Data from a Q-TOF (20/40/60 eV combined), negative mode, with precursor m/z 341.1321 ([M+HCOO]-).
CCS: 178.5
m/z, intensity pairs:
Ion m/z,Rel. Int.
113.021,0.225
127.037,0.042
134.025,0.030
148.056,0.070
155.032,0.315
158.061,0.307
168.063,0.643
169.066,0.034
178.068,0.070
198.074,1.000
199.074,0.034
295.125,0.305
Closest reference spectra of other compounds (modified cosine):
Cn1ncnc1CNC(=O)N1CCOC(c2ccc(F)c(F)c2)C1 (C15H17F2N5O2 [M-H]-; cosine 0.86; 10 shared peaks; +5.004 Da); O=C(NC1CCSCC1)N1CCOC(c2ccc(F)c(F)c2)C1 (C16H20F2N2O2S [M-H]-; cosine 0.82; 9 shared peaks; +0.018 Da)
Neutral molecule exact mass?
296.1336
Candidate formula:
C15H18F2N2O2
In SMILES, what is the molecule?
CC1CC1NC(=O)N1CCOC(c2ccc(F)c(F)c2)C1
Which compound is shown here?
2-(3,4-difluorophenyl)-N-(2-methylcyclopropyl)morpholine-4-carboxamide
